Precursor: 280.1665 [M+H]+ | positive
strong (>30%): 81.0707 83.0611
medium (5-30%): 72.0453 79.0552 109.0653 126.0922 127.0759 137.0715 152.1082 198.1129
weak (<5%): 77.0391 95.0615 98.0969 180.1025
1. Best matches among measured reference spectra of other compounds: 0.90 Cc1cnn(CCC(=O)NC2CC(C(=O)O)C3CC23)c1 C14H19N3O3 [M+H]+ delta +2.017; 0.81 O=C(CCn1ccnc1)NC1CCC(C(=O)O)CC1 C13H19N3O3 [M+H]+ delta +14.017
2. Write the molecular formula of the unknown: C14H21N3O3
3. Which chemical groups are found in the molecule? carboxylic acid; amide; pyrazole
4. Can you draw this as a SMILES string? Cc1cnn(CCC(=O)NC2CCC(C(=O)O)CC2)c1
5. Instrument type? Bruker timsTOF Pro 2
6. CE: 40 eV
7. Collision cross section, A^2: 171.3
